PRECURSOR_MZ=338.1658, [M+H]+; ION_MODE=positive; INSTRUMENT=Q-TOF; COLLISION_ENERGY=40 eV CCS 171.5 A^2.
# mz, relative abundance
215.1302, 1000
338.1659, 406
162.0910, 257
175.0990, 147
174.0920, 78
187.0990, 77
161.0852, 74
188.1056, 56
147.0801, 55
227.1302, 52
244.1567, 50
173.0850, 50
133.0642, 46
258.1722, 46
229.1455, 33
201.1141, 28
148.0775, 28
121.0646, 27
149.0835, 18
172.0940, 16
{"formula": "C15H23N5O2S", "smiles": "Cc1nc(N2CCCC(CN(C)S(C)(=O)=O)C2)c2cc[nH]c2n1", "name": "N-methyl-N-[(1-{2-methyl-7H-pyrrolo[2,3-d]pyrimidin-4-yl}piperidin-3-yl)methyl]methanesulfonamide"}
